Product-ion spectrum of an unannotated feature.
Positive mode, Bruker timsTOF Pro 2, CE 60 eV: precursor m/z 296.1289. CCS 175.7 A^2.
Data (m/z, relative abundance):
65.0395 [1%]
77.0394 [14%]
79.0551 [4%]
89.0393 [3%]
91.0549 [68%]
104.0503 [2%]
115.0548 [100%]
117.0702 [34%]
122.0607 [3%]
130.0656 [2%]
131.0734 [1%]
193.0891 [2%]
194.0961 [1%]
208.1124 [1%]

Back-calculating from [M+H]+, 296.1289 - 1.0073 yields a neutral mass of 295.1216 Da.
formula_candidates=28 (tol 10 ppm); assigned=C18H17NO3; error=+2.6 ppm; rdbe=11
Candidate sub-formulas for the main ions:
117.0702 C9H9+, loss of C9H9NO3
115.0548 C9H7+, loss of C9H11NO3
91.0549 C7H7+, loss of C11H11NO3
79.0551 C6H7+, loss of C12H11NO3
77.0394 C6H5+, loss of C12H13NO3; phenyl
The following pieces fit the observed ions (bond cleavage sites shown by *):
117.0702 *C1(c2ccccc2)CC1
115.0548 *C1(c2ccccc2)CC1
91.0549 *c1ccc(*)c(C)c1
79.0551 *c1ccccc1
The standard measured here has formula C18H17NO3 and structure Cc1cc(NC(=O)C2(c3ccccc3)CC2)ccc1C(=O)O.
